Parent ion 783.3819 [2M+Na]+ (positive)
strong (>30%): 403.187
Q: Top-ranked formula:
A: C20H24N6O2
Q: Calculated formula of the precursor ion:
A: C40H48N12NaO4+
Q: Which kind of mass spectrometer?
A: Bruker timsTOF Pro 2
Q: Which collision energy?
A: 20 eV
Q: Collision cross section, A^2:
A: 270.9
